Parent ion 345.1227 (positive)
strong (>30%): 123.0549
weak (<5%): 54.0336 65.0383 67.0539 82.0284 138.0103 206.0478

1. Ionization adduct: [M+H]+
2. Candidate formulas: C16H17ClN6O (+0.5 ppm), C12H22ClFN2O6 (+1.1 ppm), C14H13FN8O2 (+2.5 ppm); 43 CHNOPSFCl formulas within 5 ppm
3. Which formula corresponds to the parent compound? C16H17ClN6O
4. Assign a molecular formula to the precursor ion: C16H18ClN6O+
5. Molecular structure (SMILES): Cc1nn(C)cc1C(=O)NCCc1nc(-c2ccc(Cl)cc2)n[nH]1
6. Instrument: Orbitrap ID-X
7. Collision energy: NCE 60%
